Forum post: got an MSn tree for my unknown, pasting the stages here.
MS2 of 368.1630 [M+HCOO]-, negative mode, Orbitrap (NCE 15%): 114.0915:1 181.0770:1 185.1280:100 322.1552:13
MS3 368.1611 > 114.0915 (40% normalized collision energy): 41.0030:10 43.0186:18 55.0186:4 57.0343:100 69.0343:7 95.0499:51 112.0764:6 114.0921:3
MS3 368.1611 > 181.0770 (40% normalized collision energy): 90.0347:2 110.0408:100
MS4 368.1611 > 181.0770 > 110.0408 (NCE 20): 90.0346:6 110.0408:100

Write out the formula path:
C17H23FN3O5- -(C11H11FN2O4)-> C6H12NO-
{"formula": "C16H22FN3O3", "smiles": "C(=O)(NCC)NC1CCCC(OC(=O)Nc2ccc(F)cc2)C1"}
